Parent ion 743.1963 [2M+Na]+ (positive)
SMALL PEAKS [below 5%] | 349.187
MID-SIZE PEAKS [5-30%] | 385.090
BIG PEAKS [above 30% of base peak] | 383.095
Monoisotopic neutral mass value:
360.1041
Candidate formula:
C19H18ClFN2O2
MS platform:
Bruker timsTOF Pro 2
Collision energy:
stepped 20/40/60 eV
Collision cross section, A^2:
253.7
